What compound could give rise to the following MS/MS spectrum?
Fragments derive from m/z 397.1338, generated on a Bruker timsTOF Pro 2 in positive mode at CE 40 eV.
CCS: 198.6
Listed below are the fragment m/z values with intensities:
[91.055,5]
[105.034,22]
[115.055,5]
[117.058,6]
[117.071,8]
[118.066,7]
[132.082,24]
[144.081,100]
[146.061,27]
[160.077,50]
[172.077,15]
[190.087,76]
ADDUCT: [M+H]+
FORMULA: C20H20N4O3S
SMILES: COc1cccc(-c2nsc(NC(=O)c3ccccc3N3CCOCC3)n2)c1
